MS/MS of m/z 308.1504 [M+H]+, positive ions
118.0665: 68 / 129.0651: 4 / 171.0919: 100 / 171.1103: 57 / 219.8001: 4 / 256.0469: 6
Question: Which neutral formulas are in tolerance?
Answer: C17H17N5O (-0.6 ppm), C17H25NS2 (+0.9 ppm), C11H22ClF4N3 (-2.3 ppm), C16H22ClN3O (-6.6 ppm), C7H20F3N7OS (+9.5 ppm); 24 CHNOPSFCl formulas within 10 ppm
Question: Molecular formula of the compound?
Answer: C17H17N5O
Question: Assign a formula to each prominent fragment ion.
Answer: 171.0919 C11H11N2+
Question: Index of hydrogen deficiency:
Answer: 12
Question: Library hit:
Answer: 3-[1-(4-phenyl-1H-imidazol-2-yl)ethyl]-1-(pyridin-4-yl)urea
Question: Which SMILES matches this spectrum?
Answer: c1cnccc1NC(=O)NC(C)c1nc(-c2ccccc2)c[nH]1
Question: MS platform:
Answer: Bruker timsTOF Pro 2
Question: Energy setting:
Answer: 20/40/60 eV combined
Question: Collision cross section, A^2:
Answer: 199.7
